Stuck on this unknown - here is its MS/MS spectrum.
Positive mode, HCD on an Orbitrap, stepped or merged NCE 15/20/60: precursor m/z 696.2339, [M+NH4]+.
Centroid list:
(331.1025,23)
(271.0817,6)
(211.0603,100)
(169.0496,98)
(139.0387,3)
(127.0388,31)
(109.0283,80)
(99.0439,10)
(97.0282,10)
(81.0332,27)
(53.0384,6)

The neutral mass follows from [M+NH4]+ as 696.2339 - 18.0338 = 678.2001 Da.
640 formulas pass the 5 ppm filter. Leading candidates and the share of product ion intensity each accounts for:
C18H35F5N10O8S2 0.0 ppm, 100%
C33H31F5N2O8 0.0 ppm, 100%
C26H34N10O8S2 -0.3 ppm, 100%
C34H40Cl2O10 +0.3 ppm, 100%
C28H38O19 -1.0 ppm, 100%
Rather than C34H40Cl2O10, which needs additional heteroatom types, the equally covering C28H38O19 is selected (-1.0 ppm, RDBE 10).
Product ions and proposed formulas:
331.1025 C14H19O9+, loss of C14H23NO10
211.0603 C10H11O5+, loss of C18H31NO14
169.0496 C8H9O4+, loss of C20H33NO15
127.0388 C6H7O3+, loss of C22H35NO16
109.0283 C6H5O2+, loss of C22H37NO17
99.0439 C5H7O2+, loss of C23H35NO17
97.0282 C5H5O2+, loss of C23H37NO17
81.0332 C5H5O+, loss of C23H37NO18
53.0384 C4H5+, loss of C24H37NO19
Which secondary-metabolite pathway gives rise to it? Carbohydrates > Saccharides > Disaccharides
Where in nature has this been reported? Planchonella vitiensis
Solution: Sucrose octaacetate (C28H38O19), SMILES O=C(C)OC1C(COC(C)=O)OC(OC2(COC(C)=O)OC(COC(C)=O)C(OC(C)=O)C2OC(C)=O)C(OC(C)=O)C1OC(C)=O.
